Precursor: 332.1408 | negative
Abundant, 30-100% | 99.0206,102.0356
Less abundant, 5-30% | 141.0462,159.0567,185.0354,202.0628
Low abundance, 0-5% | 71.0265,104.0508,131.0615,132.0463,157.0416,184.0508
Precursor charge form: [M-H]-. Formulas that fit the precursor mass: C20H19N3O2 (+1.0 ppm), C17H23ClF3N (+2.9 ppm), C19H24ClNO2 (-4.4 ppm), C17H23N3O2S (-9.1 ppm), C8H25FN7O2PS (-9.4 ppm); 48 CHNOPSFCl formulas within 10 ppm. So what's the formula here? C20H19N3O2. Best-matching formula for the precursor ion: C20H18N3O2-. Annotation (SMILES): CC1(NC(=O)CNC(=O)c2ccc(C#N)cc2)Cc2ccccc2C1. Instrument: Bruker timsTOF Pro 2. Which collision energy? 40 eV. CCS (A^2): 185.8.
